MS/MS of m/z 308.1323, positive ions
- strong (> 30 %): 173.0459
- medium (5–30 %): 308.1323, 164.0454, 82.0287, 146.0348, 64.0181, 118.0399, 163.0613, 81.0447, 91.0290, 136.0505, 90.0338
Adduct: [M+H]+
Formula: C14H15F2N5O
Precursor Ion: C14H16F2N5O+
Smiles: O=C(NC1CCC(F)(F)CC1)c1cccnc1-n1cncn1
Instrument: Orbitrap ID-X, MSn scans merged into one pseudo-MS2
Collision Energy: NCE 20/40/45/60 merged
